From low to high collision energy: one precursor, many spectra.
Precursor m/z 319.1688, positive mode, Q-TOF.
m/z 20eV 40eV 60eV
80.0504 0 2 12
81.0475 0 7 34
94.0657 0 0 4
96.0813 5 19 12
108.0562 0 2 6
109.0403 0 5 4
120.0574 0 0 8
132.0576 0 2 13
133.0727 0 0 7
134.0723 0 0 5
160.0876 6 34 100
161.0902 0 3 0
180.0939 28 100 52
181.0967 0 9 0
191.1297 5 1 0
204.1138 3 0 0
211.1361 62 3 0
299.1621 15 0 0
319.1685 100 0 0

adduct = [M+H]+
formula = C15H19FN6O
smiles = CN(CC1CC(F)CN1c1cccnn1)C(=O)Cc1ccn[nH]1
